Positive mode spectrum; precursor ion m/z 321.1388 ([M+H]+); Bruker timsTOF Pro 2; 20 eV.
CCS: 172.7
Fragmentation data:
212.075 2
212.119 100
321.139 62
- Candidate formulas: C16H26Cl2O2 (+1.7 ppm), C15H20N4O2S (+2.6 ppm), C12H19ClF2N6 (-3.9 ppm), C10H21ClN8S (+5.3 ppm), C9H23Cl2FN6O (+6.5 ppm); 48 CHNOPSFCl formulas within 10 ppm
- Formula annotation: C15H20N4O2S
- Peak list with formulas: 212.119 C13H14N3+
- Substructures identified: sulfonamide; benzene ring; pyrimidine
- Structure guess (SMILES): Cc1cncnc1NCc1ccc(CS(=O)(=O)N(C)C)cc1
